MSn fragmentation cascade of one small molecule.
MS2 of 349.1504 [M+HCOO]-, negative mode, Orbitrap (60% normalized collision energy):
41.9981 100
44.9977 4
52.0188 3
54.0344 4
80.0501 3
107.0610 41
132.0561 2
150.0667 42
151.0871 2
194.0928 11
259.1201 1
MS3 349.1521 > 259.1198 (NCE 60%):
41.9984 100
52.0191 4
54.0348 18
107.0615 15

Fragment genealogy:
C16H21N4O5- -(C3H6O3)-> C13H15N4O2-
formula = C15H20N4O3
smiles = CC1Cc2c(C(=O)NCc3c(C)noc3C)n[nH]c2C(C)O1
